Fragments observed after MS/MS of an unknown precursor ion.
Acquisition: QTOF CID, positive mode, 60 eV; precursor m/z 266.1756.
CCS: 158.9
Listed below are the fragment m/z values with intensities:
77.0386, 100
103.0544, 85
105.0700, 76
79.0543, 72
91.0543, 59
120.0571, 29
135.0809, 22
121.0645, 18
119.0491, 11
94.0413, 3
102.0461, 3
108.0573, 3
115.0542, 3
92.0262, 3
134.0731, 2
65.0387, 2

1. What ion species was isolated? [M+H]+
2. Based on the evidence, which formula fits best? C15H23NO3
3. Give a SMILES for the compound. CCC(CO)NC(=O)CC(C)c1cccc(OC)c1
